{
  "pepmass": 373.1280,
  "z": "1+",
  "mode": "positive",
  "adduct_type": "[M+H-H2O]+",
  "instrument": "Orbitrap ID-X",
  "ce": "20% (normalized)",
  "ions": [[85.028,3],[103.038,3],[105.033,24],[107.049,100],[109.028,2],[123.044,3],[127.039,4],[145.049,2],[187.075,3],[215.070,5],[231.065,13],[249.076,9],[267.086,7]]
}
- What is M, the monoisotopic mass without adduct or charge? 390.1315
- Elemental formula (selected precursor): C20H21O7+
- Exercise: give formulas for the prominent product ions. 231.065 C13H11O4+, 107.049 C7H7O+, 105.033 C7H5O+
- Peak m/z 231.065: C13H11O4+
- Neutral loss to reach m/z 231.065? C7H10O3
- Which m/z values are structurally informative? 105.033 = benzoyl
- Elemental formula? C20H22O8
- Rings/DBs: 10
- Superclass/class: Carbohydrates and carbohydrate conjugates
- Structural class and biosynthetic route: Shikimates and Phenylpropanoids / Phenolic acids (C6-C1)
- Please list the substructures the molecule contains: ester; alcohol; glycoside; benzene ring
- Candidate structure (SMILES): O=C(OCC1OC(Oc2ccccc2CO)C(O)C(O)C1O)c1ccccc1
- State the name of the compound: Populin
- Which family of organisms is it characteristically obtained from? Salicaceae
